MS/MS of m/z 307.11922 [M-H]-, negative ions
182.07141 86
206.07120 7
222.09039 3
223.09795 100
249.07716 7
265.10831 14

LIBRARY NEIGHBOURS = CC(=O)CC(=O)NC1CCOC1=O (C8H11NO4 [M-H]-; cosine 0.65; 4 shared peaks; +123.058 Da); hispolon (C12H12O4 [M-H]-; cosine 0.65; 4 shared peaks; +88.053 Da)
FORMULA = C17H16N4O2
GROUPS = amide; benzene ring; imidazole
SMILES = CC(=O)Nc1cc(NC(C)=O)cc(-c2nc3ccccc3[nH]2)c1
INSTRUMENT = Orbitrap ID-X
COLLISION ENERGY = NCE 60%
